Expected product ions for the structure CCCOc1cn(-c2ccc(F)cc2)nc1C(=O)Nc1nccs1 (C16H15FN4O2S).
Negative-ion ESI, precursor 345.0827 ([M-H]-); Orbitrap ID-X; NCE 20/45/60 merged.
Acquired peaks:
m/z	Intensität	Zuordnung
109.0326	3
149.0273	12
151.9917	2
176.0383	60
241.0521	2
287.0937	5
303.0354	10	C13H8FN4O2S-
345.0827	100	C16H14FN4O2S-
